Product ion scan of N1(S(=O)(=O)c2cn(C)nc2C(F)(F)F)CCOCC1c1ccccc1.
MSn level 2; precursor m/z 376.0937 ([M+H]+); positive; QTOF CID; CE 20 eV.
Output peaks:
m=163.099;h=0.07 C10H13NO+
m=212.995;h=0.10 C5H4F3N2O2S+
m=216.024;h=0.05
m=236.031;h=0.09
m=256.037;h=1.00
CCS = 164.4
